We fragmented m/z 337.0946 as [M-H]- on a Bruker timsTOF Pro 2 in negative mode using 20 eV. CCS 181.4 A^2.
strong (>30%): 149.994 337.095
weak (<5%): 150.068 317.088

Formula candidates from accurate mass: C15H16F2N4OS (+1.7 ppm), C8H20ClFN4O7 (+4.2 ppm), C12H23ClN4OS2 (+5.0 ppm), C9H19Cl2F3N6 (+5.4 ppm); 83 CHNOPSFCl formulas within 10 ppm. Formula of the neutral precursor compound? C15H16F2N4OS. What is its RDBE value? 9. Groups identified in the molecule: urea, benzene ring. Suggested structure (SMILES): O=C(NCC1CCCc2ccccc21)Nc1nnc(C(F)F)s1.
